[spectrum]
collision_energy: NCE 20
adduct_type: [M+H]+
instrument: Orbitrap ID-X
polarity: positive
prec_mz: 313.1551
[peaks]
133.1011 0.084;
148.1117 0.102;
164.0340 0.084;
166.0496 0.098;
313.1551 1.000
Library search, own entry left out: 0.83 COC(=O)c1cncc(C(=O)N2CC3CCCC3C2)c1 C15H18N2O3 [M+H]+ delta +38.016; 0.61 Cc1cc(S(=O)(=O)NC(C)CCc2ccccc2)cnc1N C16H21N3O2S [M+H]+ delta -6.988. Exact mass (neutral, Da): 312.1474. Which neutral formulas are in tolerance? C18H20N2O3 (+1.4 ppm), C13H23F3N2OS (-1.6 ppm), C8H18F2N8O3 (+2.7 ppm), C8H21FN8O2S (-4.5 ppm), C12H21N6O2P (+4.7 ppm); 19 CHNOPSFCl formulas within 5 ppm. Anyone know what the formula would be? C18H20N2O3. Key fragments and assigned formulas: 166.0496 C8H8NO3+; 164.0340 C8H6NO3+; 148.1117 C10H14N+. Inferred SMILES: Cc1ncc(C(=O)O)cc1C(=O)NCc1ccc(C(C)C)cc1. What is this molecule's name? 6-methyl-5-({[4-(propan-2-yl)phenyl]methyl}carbamoyl)pyridine-3-carboxylic acid.
